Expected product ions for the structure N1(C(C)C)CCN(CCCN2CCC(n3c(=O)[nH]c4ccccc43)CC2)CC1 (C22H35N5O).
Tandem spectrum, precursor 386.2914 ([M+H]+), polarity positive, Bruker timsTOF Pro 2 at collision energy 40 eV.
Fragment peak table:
{96.0819, 2.2%}, {98.0971, 6.9%}, {141.1393, 42.1%}, {169.1706, 77.8%}, {173.0717, 2.5%},
{187.0874, 19.9%}, {201.1029, 17.3%}, {230.1300, 27.5%}, {258.1613, 100.0%}, {386.2922, 4.8%}
